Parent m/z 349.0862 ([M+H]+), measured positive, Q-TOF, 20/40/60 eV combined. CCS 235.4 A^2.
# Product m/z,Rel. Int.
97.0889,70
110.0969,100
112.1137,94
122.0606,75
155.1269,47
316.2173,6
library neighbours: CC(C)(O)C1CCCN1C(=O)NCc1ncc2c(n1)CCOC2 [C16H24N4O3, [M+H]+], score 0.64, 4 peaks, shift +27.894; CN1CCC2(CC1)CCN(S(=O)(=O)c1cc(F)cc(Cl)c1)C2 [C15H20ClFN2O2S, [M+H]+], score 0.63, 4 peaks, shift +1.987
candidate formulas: C12H19ClF2O7 (+0.5 ppm), C16H22ClFOS2 (+1.3 ppm), C16H16N2O5S (+2.7 ppm), C19H21ClS2 (+4.6 ppm); 112 CHNOPSFCl formulas within 10 ppm
formula: C16H16N2O5S
precursor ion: C16H17N2O5S+
smiles: NC(=O)c1ccc(S(=O)(=O)NCc2ccccc2CC(=O)O)cc1
